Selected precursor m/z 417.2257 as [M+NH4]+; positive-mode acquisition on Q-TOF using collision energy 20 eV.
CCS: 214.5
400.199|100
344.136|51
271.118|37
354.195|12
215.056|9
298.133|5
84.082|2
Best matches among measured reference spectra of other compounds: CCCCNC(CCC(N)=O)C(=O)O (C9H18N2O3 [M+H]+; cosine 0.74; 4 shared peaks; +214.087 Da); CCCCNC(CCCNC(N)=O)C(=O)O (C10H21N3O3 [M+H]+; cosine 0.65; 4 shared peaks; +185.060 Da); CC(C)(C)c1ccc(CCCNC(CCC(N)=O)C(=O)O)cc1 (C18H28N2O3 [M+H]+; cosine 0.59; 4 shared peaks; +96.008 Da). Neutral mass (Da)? 399.1907. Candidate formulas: C20H25N5O4 (+3.1 ppm), C15H31FN3O6P (-3.9 ppm), C15H34ClN5OS2 (+6.4 ppm), C20H28ClF2N3O (+7.5 ppm); 80 CHNOPSFCl formulas within 10 ppm. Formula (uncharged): C20H25N5O4. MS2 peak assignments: 400.199 C20H26N5O4+, 354.195 C19H24N5O2+, 344.136 C16H18N5O4+, 271.118 C14H15N4O2+, 215.056 C10H7N4O2+. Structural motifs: carboxylic acid, amide, benzene ring, piperidine. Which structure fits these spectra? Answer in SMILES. C1CCCC(C(=O)O)N1C(=O)c1cccc(NC(=O)c2ncn(C(C)(C)C)n2)c1.
